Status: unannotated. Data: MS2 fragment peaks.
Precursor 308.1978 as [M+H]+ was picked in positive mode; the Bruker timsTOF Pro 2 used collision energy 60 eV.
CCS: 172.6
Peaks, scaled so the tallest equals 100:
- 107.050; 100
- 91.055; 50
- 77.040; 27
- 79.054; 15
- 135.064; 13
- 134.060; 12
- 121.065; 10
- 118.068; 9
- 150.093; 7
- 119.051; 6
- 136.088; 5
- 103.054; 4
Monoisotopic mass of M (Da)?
307.1896
Ion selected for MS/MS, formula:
C16H26N3O3+
What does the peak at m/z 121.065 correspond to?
C8H9O+
Write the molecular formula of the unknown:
C16H25N3O3
Unsaturation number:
6
Write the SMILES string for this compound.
CNC(=O)COc1ccccc1CNCC1CN(C)CCO1
